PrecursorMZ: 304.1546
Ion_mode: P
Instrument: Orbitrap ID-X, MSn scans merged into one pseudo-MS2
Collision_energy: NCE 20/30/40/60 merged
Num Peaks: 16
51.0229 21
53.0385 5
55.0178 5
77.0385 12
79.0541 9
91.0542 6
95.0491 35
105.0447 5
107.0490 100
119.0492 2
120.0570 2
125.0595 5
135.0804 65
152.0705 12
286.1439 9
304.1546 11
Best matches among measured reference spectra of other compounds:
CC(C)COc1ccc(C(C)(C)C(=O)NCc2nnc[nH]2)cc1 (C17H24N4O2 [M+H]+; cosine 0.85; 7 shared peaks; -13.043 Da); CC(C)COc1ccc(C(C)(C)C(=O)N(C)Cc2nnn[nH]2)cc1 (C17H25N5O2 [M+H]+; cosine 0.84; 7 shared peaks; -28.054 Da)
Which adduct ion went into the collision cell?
[M+H]+
Neutral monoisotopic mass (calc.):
303.1471
Candidate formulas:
C9H23ClFN5O3 (-0.1 ppm), C8H23FN5O4P (+0.5 ppm), C17H21NO4 (+0.9 ppm), C10H21N7O2S (-1.4 ppm), C10H18F5N5 (-3.0 ppm); 11 CHNOPSFCl formulas within 5 ppm
Molecular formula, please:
C17H21NO4
Based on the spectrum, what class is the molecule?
Benzene and substituted derivatives / Phenethylamines
Key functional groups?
phenol; alcohol; secondary amine; benzene ring
Any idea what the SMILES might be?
CC(Cc1ccc(O)cc1)NCC(O)c1cc(O)cc(O)c1
Compound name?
fenoterol
